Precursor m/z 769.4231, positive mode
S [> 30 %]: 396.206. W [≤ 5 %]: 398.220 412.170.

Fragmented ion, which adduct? [2M+Na]+
Formula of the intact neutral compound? C21H28FN3O2
Precursor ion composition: C42H56F2N6NaO4+
Formula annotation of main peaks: 396.206 C21H28FN3NaO2+
MS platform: Bruker timsTOF Pro 2
Collision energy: 40 eV
Collision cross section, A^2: 269.8
